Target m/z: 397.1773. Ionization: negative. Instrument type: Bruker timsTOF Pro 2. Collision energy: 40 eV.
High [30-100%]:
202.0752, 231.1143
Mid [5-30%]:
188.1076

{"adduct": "[M-H]-", "formula": "C22H26N2O5", "name": "2-{[4-(3-ethyl-2,6-dioxopiperidin-3-yl)phenyl]carbamoyl}spiro[3.3]heptane-2-carboxylic acid", "smiles": "CCC1(c2ccc(NC(=O)C3(C(=O)O)CC4(CCC4)C3)cc2)CCC(=O)NC1=O"}
